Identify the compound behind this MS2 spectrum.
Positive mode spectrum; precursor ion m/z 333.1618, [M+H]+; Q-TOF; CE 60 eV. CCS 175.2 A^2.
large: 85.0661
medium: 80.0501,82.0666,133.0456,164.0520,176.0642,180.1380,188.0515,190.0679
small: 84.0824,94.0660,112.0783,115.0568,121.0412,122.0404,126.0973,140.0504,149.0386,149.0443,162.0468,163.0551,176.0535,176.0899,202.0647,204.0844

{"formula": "C18H21FN2O3", "smiles": "CC1(C(=O)N2CCC(c3noc4cc(F)ccc34)CC2)CCOC1"}
